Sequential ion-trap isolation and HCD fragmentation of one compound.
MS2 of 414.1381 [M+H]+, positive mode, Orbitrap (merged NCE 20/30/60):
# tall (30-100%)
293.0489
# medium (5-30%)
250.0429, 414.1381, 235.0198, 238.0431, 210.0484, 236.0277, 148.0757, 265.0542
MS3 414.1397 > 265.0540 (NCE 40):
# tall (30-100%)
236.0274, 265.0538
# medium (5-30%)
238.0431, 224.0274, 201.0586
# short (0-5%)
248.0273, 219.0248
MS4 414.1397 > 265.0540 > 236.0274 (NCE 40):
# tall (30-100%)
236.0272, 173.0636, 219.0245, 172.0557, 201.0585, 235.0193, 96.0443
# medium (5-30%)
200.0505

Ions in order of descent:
C22H22ClFN3O2+ -(C9H11NO)-> C13H11ClFN2O+ -(CH3N)-> C12H8ClFNO+
{"formula": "C22H21ClFN3O2", "smiles": "Cc1ccc(C)c(NC(=O)N2CCc3c(c(=O)c4ccc(Cl)c(F)c4n3C)C2)c1"}
